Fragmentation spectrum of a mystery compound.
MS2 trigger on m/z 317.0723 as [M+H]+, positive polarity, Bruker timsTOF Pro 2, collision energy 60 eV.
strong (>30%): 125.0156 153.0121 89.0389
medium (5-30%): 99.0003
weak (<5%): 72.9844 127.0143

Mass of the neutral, [M+H]+ basis: 317.0723 - 1.0073 = 316.0650 Da
Formula: C13H17ClN2O3S, +0.6 ppm, RDBE 6 (one of 75 candidates at 10 ppm).
What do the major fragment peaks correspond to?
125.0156 C7H6Cl+, loss of C6H12N2O3S; chlorobenzyl
89.0389 C7H5+, loss of C6H13ClN2O3S
With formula C13H17ClN2O3S, the structure that explains the spectrum is S(N)(=O)(=O)C1CCCN(C(=O)c2ccc(C)cc2Cl)C1.
